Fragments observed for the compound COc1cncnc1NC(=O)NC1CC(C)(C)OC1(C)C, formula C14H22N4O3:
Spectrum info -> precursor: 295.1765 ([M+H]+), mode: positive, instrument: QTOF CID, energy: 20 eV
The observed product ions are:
109.101 57
126.066 100
127.113 58
152.051 59
221.102 41
237.134 41
